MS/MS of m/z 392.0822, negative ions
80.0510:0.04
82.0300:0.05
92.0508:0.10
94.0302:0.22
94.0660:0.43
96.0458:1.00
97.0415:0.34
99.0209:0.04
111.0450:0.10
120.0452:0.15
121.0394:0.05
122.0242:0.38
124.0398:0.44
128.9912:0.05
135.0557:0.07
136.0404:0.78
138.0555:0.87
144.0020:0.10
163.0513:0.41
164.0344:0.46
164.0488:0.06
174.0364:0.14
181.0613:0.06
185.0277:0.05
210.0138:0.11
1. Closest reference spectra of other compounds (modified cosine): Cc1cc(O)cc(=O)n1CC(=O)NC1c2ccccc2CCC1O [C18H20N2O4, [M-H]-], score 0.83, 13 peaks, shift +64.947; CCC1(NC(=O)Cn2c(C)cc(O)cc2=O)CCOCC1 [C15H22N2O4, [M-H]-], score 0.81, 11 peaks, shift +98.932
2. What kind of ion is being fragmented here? [M-H]-
3. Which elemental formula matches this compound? C18H17ClFN3O4
4. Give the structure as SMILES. Cc1cc(O)cc(=O)n1CC(=O)NC1CC(=O)N(c2ccc(Cl)c(F)c2)C1
5. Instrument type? Bruker timsTOF Pro 2
6. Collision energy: 60 eV
7. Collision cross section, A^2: 191.8
